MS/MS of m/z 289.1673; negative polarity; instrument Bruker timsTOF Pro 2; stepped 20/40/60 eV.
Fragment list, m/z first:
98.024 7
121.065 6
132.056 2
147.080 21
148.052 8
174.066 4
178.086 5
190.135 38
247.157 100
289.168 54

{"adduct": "[M-H]-", "neutral_mass": "290.1743", "precursor_ion": "C15H21N4O2-", "fragments": "247.157 C13H19N4O-, 190.135 C11H16N3-, 174.066 C9H8N3O-, 148.052 C7H6N3O-, 98.024 C4H4NO2-", "neutral_losses": "C2H2O (ketene) to 247.157", "formula": "C15H22N4O2", "rdbe": "7", "groups": "amide; aniline nitrogen; pyridine; piperidine", "smiles": "CC(=O)NCC(=O)Nc1cnc(N2CCCCC2)c(C)c1", "name": "2-acetamido-N-[5-methyl-6-(piperidin-1-yl)pyridin-3-yl]acetamide"}
